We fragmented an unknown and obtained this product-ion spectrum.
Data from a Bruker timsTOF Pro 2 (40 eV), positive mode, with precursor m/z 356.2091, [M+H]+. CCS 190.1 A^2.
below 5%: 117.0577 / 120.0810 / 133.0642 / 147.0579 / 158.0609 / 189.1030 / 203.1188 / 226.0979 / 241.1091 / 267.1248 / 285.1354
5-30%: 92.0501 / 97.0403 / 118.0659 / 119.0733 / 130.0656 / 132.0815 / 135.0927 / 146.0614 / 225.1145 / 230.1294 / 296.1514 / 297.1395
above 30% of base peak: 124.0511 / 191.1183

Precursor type [M+H]+; M(neutral) = 356.2091 - 1.0073 = 355.2018 Da.
Formula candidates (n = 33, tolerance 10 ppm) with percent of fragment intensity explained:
C17H30N3O3P -1.8 ppm, 91%
C18H30ClN3O2 -2.3 ppm, 85%
C19H25N5O2 +2.8 ppm, 95%
C14H26ClN9 +5.2 ppm, 89%
Formula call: C19H25N5O2 | +2.8 ppm | RDBE 10
How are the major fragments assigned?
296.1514 C16H18N5O+, loss of C3H8O
191.1183 C11H15N2O+, loss of C8H11N3O
146.0614 C9H8NO+, loss of C10H18N4O
124.0511 C5H6N3O+, loss of C14H20N2O
118.0659 C8H8N+, loss of C11H18N4O2
Matched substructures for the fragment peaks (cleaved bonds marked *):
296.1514 *c1nccnc1NCC1CC(=O)N(CC)C1c1cccnc1
191.1183 *C1CC(=O)N(CC)C1c1cccnc1
124.0511 *CNc1nccnc1O*
Our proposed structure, c1ncccc1C1C(CNc2nccnc2OC(C)C)CC(=O)N1CC, matches the formula C19H25N5O2.
